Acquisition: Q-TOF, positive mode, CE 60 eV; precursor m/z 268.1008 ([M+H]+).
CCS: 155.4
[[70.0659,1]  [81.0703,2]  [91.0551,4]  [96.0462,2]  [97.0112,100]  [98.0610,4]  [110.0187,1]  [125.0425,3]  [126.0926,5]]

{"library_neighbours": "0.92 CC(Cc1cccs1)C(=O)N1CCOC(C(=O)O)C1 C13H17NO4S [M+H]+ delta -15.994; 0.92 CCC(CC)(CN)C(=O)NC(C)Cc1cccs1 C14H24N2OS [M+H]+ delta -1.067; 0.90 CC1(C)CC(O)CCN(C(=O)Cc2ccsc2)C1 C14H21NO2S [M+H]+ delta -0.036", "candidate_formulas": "C13H17NO3S (+2.3 ppm), C10H16ClF2N3O (-5.5 ppm), C5H13F4N5O3 (-7.2 ppm), C12H20Cl2FN (-8.1 ppm); 16 CHNOPSFCl formulas within 10 ppm", "formula": "C13H17NO3S", "smiles": "C(=O)(C(C)Cc1cccs1)N1CCC(C(=O)O)C1"}
